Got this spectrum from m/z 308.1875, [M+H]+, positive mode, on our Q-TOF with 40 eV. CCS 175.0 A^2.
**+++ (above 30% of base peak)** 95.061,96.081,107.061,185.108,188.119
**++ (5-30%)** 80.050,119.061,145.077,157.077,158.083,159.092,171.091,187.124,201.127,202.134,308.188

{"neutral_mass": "307.1797", "precursor_ion": "C18H22N5+", "fragments": "188.119 C11H14N3+; 185.108 C12H13N2+; 107.061 C6H7N2+; 96.081 C6H10N+; 95.061 C5H7N2+", "formula": "C18H21N5", "rdbe": "11", "groups": "tertiary amine, aniline nitrogen, benzene ring, pyridine, piperidine, imidazole", "name": "4-{[4-(1H-1,3-benzodiazol-2-yl)piperidin-1-yl]methyl}pyridin-2-amine", "smiles": "Nc1cc(CN2CCC(c3nc4ccccc4[nH]3)CC2)ccn1"}
